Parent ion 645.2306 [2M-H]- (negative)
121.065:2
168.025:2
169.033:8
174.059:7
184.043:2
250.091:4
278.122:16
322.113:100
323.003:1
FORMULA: C16H21NO4S
PRECURSOR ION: C32H41N2O8S2-
FRAGMENTS: 322.113 C16H20NO4S-, 278.122 C15H20NO2S-, 250.091 C13H16NO2S-, 174.059 C7H12NO2S-, 169.033 C8H9O2S-
SMILES: CC1=C(C)CN(S(=O)(=O)c2ccc(CCC(=O)O)cc2)CC1
INSTRUMENT: Bruker timsTOF Pro 2
COLLISION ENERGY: 20/40/60 eV combined
CCS: 247.8
